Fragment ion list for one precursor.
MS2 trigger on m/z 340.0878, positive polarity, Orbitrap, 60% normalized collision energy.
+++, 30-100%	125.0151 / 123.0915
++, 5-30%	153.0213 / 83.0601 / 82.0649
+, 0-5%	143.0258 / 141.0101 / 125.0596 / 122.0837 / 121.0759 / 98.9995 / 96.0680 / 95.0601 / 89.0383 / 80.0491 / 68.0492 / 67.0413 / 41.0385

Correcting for [M+H]+, the parent compound comes out at 340.0878 - 1.0073 = 339.0805 Da.
Accurate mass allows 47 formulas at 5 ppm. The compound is C15H18ClN3O2S (-0.9 ppm, 8 rings plus double bonds).
Identify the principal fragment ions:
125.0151 C7H6Cl+, loss of C8H13N3O2S; chlorobenzyl
123.0915 C7H11N2+, loss of C8H8ClNO2S
95.0601 C5H7N2+, loss of C10H12ClNO2S
83.0601 C4H7N2+, loss of C11H12ClNO2S
68.0492 C4H6N+, loss of C11H13ClN2O2S
Suggested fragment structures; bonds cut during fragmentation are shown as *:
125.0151 *c1cccc(Cl)c1C
95.0601 *Cn1ccnc1C
83.0601 *n1ccnc1C
68.0492 *CC1CN(*)C1
Result: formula C15H18ClN3O2S, SMILES Cc1c(Cl)cccc1S(=O)(=O)N1CC(Cn2ccnc2C)C1
